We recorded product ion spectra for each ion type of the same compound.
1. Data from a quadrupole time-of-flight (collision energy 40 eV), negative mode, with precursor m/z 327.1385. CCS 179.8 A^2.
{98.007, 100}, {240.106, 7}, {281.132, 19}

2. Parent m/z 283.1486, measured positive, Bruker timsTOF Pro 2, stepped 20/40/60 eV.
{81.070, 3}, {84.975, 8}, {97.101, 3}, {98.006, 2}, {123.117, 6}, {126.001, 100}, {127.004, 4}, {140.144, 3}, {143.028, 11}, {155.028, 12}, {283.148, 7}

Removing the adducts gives 282.1403 from 327.1385 as [M+HCOO]-, 282.1413 from 283.1486 as [M+H]+.
Identify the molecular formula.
C14H22N2O2S
Assign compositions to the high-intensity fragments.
from the [M+H]+ precursor, 155.028 C6H7N2OS+, 143.028 C5H7N2OS+, 126.001 C5H4NOS+, 123.117 C9H15+
Proposed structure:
C1CC(CNC(=O)c2csnc2C)C(C(C)(C)C)O1
Compound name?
N-{[(2S,3R)-2-tert-butyloxolan-3-yl]methyl}-3-methyl-1,2-thiazole-4-carboxamide
